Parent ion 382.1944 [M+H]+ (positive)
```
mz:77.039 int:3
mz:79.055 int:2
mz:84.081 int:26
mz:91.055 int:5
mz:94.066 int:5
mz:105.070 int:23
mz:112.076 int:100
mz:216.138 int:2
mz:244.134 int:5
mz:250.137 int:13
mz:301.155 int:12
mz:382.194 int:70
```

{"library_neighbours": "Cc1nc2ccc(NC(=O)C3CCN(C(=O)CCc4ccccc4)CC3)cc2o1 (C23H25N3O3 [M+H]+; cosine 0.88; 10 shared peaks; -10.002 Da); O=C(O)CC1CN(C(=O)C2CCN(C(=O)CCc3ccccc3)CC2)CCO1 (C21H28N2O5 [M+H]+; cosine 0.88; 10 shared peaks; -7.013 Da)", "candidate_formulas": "C19H25F2N3O3 (+1.9 ppm), C13H27N5O8 (+3.0 ppm), C14H26ClF2N7O (+4.1 ppm); 61 CHNOPSFCl formulas within 10 ppm", "formula": "C19H25F2N3O3", "fragments": "112.076 C6H10NO+; 105.070 C8H9+; 84.081 C5H10N+", "groups": "amide; benzene ring; piperidine", "smiles": "O=C(CNC(=O)C1CCN(C(=O)CCc2ccccc2)CC1)NCC(F)F", "instrument": "Bruker timsTOF Pro 2", "collision_energy": "20/40/60 eV combined", "ccs": "186.0"}
